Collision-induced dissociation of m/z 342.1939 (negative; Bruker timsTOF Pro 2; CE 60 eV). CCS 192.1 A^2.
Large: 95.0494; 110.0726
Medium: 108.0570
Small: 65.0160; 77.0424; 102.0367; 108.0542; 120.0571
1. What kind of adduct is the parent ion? [M-H]-
2. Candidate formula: C18H25N5O2
3. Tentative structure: CCN(CC)C(=O)C(NC(=O)Nc1cc(C)nn1C)c1ccccc1
4. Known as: 2-{[(1,3-dimethyl-1H-pyrazol-5-yl)carbamoyl]amino}-N,N-diethyl-2-phenylacetamide
